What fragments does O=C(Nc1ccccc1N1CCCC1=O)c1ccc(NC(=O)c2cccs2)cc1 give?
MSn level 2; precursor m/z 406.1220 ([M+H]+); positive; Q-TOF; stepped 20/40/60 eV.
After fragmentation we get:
# major [>30%]
110.990, 230.028
# moderate [5-30%]
121.029, 159.092
CCS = 197.9
